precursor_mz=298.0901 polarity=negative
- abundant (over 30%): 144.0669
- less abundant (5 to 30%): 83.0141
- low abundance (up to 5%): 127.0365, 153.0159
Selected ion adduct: [M-H]-. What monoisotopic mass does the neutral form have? 299.0969. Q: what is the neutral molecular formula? C14H15F2NO4. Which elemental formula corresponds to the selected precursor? C14H14F2NO4-. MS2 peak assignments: 144.0669 C6H10NO3-; 127.0365 C7H5F2-; 83.0141 C4H3O2-. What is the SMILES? C1OCCN(C(=O)Cc2ccc(F)c(F)c2)C1CC(=O)O. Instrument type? Bruker timsTOF Pro 2. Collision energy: stepped 20/40/60 eV. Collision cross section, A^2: 169.2.
